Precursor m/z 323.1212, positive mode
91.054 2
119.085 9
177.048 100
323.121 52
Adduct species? [M+H]+
Neutral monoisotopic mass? 322.1140
Best-fit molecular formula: C19H18N2OS
Interpreted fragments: 177.048 C9H9N2S+, 119.085 C9H11+
Name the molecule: 2-phenyl-N-(4-phenyl-1,3-thiazol-2-yl)butanamide
Structure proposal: c1ccccc1-c1csc(NC(=O)C(CC)c2ccccc2)n1
Which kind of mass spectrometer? Orbitrap ID-X
Energy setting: 20% (normalized)
